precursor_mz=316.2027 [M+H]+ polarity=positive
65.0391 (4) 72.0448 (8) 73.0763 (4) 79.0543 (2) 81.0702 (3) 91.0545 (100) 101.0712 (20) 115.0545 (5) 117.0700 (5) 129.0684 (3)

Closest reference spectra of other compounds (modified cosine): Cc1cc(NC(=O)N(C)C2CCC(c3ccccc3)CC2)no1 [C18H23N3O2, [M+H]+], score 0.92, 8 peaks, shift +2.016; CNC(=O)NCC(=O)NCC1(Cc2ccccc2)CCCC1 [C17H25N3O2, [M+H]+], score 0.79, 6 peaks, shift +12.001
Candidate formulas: C9H27FN7O2P (+2.0 ppm), C18H25N3O2 (+2.4 ppm), C15H29N3O2S (-8.3 ppm); 18 CHNOPSFCl formulas within 10 ppm
Provide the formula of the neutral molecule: C18H25N3O2
Fragment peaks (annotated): 117.0700 C9H9+, 115.0545 C9H7+, 101.0712 C4H9N2O+, 91.0545 C7H7+, 72.0448 C3H6NO+
Precursor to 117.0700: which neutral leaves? C9H17N3O2
Annotation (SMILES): O=C1CN(C(=O)CNC2CCCC2Cc2ccccc2)CCN1
Name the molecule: 4-{2-[(2-benzylcyclopentyl)amino]acetyl}piperazin-2-one
Instrument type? Bruker timsTOF Pro 2
Which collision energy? 60 eV
Collision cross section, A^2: 177.3
